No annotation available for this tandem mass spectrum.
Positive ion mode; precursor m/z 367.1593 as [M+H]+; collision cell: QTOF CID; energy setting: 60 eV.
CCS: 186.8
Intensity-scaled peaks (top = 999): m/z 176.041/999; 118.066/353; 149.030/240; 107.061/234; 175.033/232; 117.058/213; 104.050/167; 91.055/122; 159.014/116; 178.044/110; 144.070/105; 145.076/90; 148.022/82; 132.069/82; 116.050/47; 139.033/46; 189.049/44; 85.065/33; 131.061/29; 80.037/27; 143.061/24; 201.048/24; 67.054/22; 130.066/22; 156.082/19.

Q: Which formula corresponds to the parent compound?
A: C20H22N4OS
Q: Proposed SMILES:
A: CC(Sc1ncc(-c2ccccc2)n1CC1CCCO1)c1ncccn1
